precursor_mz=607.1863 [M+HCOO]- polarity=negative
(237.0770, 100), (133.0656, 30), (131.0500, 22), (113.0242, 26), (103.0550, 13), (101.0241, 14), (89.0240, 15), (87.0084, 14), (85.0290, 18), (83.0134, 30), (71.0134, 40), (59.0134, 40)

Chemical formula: C24H34O15
Precursor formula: C25H35O17-
Fragment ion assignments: 237.0770 C12H13O5-; 71.0134 C3H3O2-; 59.0134 C2H3O2-
What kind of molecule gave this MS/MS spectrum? Cinnamic acids and derivatives
Give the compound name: Glomeratose A
Top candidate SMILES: COc1cc(C=CC(=O)OC2C(O)C(CO)OC2(CO)OC2OC(CO)C(O)C(O)C2O)cc(OC)c1OC
Where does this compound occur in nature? Polygala sibirica, Polygala glomerata, among others
Which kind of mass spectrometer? Orbitrap ID-X
Energy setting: NCE 60
